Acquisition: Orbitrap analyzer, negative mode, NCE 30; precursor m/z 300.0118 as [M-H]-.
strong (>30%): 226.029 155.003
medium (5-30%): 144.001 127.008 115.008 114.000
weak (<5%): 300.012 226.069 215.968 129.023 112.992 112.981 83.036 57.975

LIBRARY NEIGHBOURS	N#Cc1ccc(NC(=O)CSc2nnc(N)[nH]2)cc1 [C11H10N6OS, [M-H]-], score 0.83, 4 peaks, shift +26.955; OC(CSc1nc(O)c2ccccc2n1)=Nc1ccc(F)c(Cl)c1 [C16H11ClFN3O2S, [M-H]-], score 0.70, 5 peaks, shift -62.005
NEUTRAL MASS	301.0200
FORMULA	C10H9ClFN5OS
CLASS	Benzenoids > Benzene and substituted derivatives > Anilides
GROUPS	amide, thioether, benzene ring, aryl fluoride, aryl chloride
SMILES	Nc1nc(SCC(=O)Nc2ccc(F)c(Cl)c2)n[nH]1
